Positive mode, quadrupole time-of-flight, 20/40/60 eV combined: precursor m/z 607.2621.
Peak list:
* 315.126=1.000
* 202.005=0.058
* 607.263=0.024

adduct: [2M+Na]+
formula: C14H20N4OS
smiles: O=C(NCc1cn2ccsc2n1)N1CCCCCCC1
